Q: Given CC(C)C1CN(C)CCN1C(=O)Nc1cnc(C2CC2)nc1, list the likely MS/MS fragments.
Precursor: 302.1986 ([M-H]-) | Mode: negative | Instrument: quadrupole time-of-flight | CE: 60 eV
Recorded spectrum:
> 30 %: 134.0721 | 5–30 %: 92.0141	107.0620	117.0447	133.0654	159.0682	215.0919
Collision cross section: 192.5
